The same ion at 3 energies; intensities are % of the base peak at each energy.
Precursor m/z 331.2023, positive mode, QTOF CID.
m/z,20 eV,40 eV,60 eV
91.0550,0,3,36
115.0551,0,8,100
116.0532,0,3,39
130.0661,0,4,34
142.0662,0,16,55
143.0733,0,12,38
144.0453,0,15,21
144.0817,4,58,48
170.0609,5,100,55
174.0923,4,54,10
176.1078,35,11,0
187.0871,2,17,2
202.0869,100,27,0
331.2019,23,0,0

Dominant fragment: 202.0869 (C12H12NO2+) at low energy, 115.0551 (C9H7+) at high energy.
ADDUCT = [M+H]+
FRAGMENTS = 202.0869 C12H12NO2+; 187.0871 C11H11N2O+; 176.1078 C11H14NO+; 174.0923 C11H12NO+; 170.0609 C11H8NO+; 144.0817 C10H10N+; 144.0453 C9H6NO+; 143.0733 C10H9N+
FORMULA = C19H26N2O3
SMILES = COCCn1c(C(=O)NC2CC(C)OC(C)C2)cc2ccccc21
NAME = N-(2,6-dimethyloxan-4-yl)-1-(2-methoxyethyl)-1H-indole-2-carboxamide
